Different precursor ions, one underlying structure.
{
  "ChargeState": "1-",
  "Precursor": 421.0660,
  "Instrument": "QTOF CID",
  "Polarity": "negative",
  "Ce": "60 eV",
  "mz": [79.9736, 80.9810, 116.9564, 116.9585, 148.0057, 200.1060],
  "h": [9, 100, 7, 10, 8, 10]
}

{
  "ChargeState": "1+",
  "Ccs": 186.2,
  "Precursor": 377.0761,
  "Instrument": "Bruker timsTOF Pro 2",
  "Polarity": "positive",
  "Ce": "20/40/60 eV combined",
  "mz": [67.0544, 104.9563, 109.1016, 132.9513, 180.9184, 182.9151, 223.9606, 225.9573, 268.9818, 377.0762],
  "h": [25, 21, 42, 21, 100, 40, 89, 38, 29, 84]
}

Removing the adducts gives 376.0678 from 421.0660 as [M+HCOO]-; 376.0688 from 377.0761 as [M+H]+.
Best-fit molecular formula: C15H21ClN2O3S2
Note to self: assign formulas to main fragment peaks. from the [M+HCOO]- precursor, 148.0057 C4H6NO3S-; 116.9564 C4H2ClS-; 80.9810 C4HS-; 79.9736 C4S-
Best-matching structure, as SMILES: CN(CC(=O)NCCC1=CCCCC1)S(=O)(=O)c1ccc(Cl)s1
Substance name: N-[2-(cyclohex-1-en-1-yl)ethyl]-2-(N-methyl-5-chlorothiophene-2-sulfonamido)acetamide
